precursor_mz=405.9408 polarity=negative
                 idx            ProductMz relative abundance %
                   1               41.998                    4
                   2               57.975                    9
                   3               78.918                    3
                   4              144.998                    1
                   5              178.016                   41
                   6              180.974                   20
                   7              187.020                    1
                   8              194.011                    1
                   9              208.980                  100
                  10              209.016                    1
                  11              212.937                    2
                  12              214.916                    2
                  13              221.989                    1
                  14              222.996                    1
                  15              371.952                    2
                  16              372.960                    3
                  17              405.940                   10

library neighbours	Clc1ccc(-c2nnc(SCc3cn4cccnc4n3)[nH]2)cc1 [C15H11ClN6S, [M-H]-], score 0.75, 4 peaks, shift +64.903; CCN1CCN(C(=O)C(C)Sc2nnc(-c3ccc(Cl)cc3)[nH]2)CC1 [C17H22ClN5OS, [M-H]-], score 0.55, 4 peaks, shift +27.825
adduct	[M-H]-
formula	C16H11BrClN3OS
fragments	178.016 C8H5ClN3-; 78.918 Br-
smiles	O=C(CSc1n[nH]c(-c2ccccc2Cl)n1)c1ccc(Br)cc1
instrument	Orbitrap ID-X
collision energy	NCE 30%
